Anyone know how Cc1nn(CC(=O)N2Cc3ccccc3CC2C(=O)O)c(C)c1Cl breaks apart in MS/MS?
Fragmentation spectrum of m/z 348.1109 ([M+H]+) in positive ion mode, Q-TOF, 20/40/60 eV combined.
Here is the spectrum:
mass: 77.0394,80.0510,81.0580,102.0111,105.0705,115.0551,116.0268,130.0657,132.0814,143.0376,144.0814,162.0921,190.0870,302.1062,348.1119
Height: 0.04,0.04,0.03,0.05,0.02,0.02,0.06,0.14,0.41,1.00,0.04,0.03,0.02,0.53,0.34
label: C6H5+,C5H6N+,-,-,C8H9+,C9H7+,-,C9H8N+,C9H10N+,C6H8ClN2+,C10H10N+,C10H12NO+,C11H12NO2+,C16H17ClN3O+,C17H19ClN3O3+
CCS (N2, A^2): 179.2
